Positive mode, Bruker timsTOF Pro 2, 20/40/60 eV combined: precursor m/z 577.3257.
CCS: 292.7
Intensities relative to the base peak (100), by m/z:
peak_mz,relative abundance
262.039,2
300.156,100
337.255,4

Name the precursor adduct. [2M+Na]+. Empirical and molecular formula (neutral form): C16H23NO3.
